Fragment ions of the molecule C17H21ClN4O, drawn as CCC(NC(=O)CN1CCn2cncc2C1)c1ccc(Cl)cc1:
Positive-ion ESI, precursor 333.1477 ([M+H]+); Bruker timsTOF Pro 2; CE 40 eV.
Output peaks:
81.046	21
83.061	4
95.061	2
101.071	9
109.076	2
122.072	4
123.079	4
125.016	100
136.088	15
153.047	27
181.109	8
333.148	11
Collision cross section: 173.5
